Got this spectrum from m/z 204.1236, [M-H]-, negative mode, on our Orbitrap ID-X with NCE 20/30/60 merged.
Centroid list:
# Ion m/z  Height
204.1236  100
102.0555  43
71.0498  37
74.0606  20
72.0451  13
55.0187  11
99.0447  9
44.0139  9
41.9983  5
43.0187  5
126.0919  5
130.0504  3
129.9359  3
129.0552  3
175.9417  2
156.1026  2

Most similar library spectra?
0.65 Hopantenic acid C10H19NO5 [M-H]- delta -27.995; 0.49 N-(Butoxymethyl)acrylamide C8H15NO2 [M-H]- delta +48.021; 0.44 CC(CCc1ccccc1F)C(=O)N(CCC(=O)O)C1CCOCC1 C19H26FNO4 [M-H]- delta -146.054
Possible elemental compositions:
C9H19NO4 (-2.6 ppm), C10H20FNS (+4.0 ppm)
Anyone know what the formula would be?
C9H19NO4
List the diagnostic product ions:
41.9983 = cyanate
Rings/DBs:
1
What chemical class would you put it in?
Fatty amides
Top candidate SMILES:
CC(C)(CO)C(O)C(=O)NCCCO
